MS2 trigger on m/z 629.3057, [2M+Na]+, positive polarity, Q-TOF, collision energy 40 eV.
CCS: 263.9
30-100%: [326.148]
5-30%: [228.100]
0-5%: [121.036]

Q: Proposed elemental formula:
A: C16H21N3O3
Q: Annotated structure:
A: Cc1cc(NC(=O)CN(C)C(CO)Cc2ccccc2)no1
